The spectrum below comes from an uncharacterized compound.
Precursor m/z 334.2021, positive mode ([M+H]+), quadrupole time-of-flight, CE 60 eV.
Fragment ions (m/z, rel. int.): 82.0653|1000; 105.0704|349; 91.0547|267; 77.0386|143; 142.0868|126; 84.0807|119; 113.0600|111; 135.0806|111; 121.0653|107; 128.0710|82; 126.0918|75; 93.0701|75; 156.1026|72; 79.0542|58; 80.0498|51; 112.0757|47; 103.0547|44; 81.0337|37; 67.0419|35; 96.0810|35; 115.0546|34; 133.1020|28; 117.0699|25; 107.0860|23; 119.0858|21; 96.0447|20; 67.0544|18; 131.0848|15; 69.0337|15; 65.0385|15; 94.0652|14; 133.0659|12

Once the [M+H]+ adduct is accounted for, M = 334.2021 - 1.0073 = 333.1948 Da.
10 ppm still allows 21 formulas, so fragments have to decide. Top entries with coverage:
C12H27N7O2S +0.4 ppm, 96%
C19H27NO4 +2.4 ppm, 100%
C13H28N5O3P +5.5 ppm, 96%
Of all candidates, C19H27NO4 explains the product ions best (+2.4 ppm, RDBE 7).
Diagnostic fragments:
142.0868 C7H12NO2+, loss of C12H16O2
135.0806 C9H11O+, loss of C10H17NO3
121.0653 C8H9O+, loss of C11H19NO3
113.0600 C6H9O2+, loss of C13H19NO2
105.0704 C8H9+, loss of C11H19NO4
91.0547 C7H7+, loss of C12H21NO4; benzyl/tropylium
84.0807 C5H10N+, loss of C14H18O4; tetrahydropyridinium (piperidine type)
82.0653 C5H8N+, loss of C14H20O4
77.0386 C6H5+, loss of C13H23NO4; phenyl
These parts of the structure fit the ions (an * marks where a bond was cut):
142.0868 *N1CCC(C(=O)OC)CC1
121.0653 *COc1ccc(*)c(C)c1
91.0547 *c1ccc(*)c(C)c1
84.0807 *C1CCN(*)CC1
Confirmed: COC(=O)C1CCN(C(=O)COc2ccc(C(C)C)c(C)c2)CC1 (C19H27NO4).
